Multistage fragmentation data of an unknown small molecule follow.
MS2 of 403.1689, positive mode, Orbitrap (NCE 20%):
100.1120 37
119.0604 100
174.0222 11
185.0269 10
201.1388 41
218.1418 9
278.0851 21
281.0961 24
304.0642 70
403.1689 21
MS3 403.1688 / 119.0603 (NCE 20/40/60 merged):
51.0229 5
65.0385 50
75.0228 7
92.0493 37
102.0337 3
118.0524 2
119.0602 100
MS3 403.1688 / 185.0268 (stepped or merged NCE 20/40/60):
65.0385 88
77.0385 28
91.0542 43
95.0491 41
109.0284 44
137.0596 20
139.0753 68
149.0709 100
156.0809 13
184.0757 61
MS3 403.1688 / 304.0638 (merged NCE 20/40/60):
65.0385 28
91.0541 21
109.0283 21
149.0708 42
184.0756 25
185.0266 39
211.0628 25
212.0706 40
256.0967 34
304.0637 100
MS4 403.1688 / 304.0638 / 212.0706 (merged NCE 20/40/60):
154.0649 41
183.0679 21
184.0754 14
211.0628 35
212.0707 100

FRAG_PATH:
C21H27N2O4S+, minus C14H20O4S gives C7H7N2+
C21H27N2O4S+, minus C13H18N2O gives C8H9O3S+
C21H27N2O4S+, minus C6H13N gives C15H14NO4S+
Precursor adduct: [M+H]+
What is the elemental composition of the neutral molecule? C21H26N2O4S
Resolved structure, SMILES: CCOc1ccc(S(=O)(=O)Nc2ccccc2C(=O)NC2CCCCC2)cc1
